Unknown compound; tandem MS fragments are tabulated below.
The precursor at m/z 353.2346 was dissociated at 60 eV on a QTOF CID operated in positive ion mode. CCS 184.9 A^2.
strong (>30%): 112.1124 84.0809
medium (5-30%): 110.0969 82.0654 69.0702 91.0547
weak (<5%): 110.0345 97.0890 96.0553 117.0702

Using [M+H]+, the arithmetic 353.2346 - 1.0073 gives 352.2273 Da for M.
Elemental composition C21H28N4O (+2.9 ppm, RDBE 10), picked from 26 formulas within 10 ppm.
Explained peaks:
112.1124 C7H14N+, loss of C14H15N3O
110.0969 C7H12N+, loss of C14H17N3O
84.0809 C5H10N+, loss of C16H19N3O; tetrahydropyridinium (piperidine type)
82.0654 C5H8N+, loss of C16H21N3O
69.0702 C5H9+, loss of C16H20N4O
Portions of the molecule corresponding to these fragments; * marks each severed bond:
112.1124 *C1CCN(CC)CC1
110.0969 *C1CCN(CC)CC1
82.0654 *C1CCN(*)CC1
The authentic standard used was N-[1-(1-ethylpiperidin-4-yl)-1H-pyrazol-5-yl]-2-[(1S,2R)-2-phenylcyclopropyl]acetamide, C21H28N4O, SMILES CCN1CCC(n2nccc2NC(=O)CC2CC2c2ccccc2)CC1.
